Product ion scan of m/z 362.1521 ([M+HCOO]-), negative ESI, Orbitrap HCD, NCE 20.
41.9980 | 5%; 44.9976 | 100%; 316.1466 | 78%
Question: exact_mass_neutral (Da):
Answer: 317.1540
Question: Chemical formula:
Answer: C17H20FN3O2
Question: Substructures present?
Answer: amide, benzene ring, aryl fluoride
Question: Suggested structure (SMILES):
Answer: c1cc(F)ccc1CC(=O)NC1(c2nc(C)no2)CCCCC1
